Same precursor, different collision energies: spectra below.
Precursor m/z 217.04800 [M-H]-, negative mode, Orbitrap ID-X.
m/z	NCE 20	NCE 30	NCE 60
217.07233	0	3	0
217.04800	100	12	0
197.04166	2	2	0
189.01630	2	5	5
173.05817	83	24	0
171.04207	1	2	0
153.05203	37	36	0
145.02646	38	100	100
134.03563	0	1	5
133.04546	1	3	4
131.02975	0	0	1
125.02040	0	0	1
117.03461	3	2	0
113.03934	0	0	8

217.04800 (C10H8F3O2-) rules the low-energy spectrum, and 145.02646 (C7H4F3-) rules the high-energy one.
Formula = C10H9F3O2
Smiles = OC(=O)CCc1ccc(C(F)(F)F)cc1
